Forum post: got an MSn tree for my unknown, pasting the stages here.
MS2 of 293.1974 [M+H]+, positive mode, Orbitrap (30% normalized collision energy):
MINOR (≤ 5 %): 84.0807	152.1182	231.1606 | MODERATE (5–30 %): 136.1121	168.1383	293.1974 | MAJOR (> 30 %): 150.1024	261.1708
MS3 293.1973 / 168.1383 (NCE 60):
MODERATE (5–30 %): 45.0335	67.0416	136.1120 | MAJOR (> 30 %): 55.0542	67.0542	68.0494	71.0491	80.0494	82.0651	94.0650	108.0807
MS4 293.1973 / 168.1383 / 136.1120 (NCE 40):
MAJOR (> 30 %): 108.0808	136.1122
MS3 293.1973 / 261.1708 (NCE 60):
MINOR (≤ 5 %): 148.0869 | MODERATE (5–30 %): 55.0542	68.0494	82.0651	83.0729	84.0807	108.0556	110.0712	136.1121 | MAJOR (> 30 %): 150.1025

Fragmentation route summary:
C15H25N4O2+, minus C5H7N3O gives C10H18NO+, minus CH4O gives C9H14N+
C15H25N4O2+, minus CH4O gives C14H21N4O+
1. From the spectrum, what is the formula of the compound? C15H24N4O2
2. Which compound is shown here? 3-methoxy-1'-(1-methyl-1H-pyrazol-4-yl)-[1,3'-bipiperidin]-2'-one
3. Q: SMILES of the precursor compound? COC1CCCN(C2CCCN(c3cnn(C)c3)C2=O)C1
